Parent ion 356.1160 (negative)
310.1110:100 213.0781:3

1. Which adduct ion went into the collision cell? [M+HCOO]-
2. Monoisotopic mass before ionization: 311.1182
3. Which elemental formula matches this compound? C16H14FN5O
4. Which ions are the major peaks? 310.1110 C16H13FN5O-
5. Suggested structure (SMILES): n1(C)cc(-c2ncccc2CNC(=O)c2cncc(F)c2)cn1
6. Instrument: Orbitrap ID-X
7. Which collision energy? NCE 20%
